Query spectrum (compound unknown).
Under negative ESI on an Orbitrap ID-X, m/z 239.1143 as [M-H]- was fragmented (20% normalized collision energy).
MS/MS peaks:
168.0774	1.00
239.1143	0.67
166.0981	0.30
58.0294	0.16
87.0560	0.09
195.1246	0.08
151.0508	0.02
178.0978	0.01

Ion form [M-H]-; neutral M computed as 239.1143 + 1.0073 = 240.1216.
Candidates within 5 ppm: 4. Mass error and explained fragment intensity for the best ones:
C8H18F2N4S -1.9 ppm, 0%
C10H16N4O3 -2.8 ppm, 100%
C9H20O7 +2.8 ppm, 0%
C10H19ClF2N2 +4.6 ppm, 0%
Note: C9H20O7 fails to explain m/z 168.0774, but C10H16N4O3 accounts for it as C7H10N3O2-.
Fragment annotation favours C10H16N4O3, with a -2.8 ppm error and RDBE of 5.
Main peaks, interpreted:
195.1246 C9H15N4O-, loss of carbon dioxide (CO2)
168.0774 C7H10N3O2-, loss of C3H5NO
166.0981 C8H12N3O-, loss of C2H3NO2
87.0560 C3H7N2O-, loss of C7H8N2O2
58.0294 C2H4NO-, loss of C8H11N3O2
These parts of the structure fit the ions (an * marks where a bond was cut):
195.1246 *C(Cc1cncn1C)NC(=O)CCN
168.0774 *NC(Cc1cncn1C)C(=O)O
166.0981 *CC(=O)NC(*)Cc1cncn1C
87.0560 *NC(=O)CCN
What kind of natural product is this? Amino acids and Peptides > Small peptides
These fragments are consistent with Anserine, C10H16N4O3 (Cn1cncc1CC(NC(=O)CCN)C(=O)O).
No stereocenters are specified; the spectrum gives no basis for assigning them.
